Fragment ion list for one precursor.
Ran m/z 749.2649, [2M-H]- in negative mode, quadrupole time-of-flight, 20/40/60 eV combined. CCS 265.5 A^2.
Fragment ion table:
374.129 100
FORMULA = C17H21N5O3S
SMILES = O=C(NC1CCc2ncnn2C1)c1cccc(S(=O)(=O)NCC2CC2)c1
